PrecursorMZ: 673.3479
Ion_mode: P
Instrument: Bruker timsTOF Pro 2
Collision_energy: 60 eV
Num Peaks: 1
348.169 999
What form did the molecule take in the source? [2M+Na]+. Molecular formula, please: C19H23N3O2. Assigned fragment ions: 348.169 C19H23N3NaO2+.
